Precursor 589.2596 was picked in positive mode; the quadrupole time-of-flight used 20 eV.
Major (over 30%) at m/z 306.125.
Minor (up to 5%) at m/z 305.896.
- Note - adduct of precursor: [2M+Na]+
- Exact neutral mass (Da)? 283.1354
- Molecular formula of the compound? C13H21N3O2S
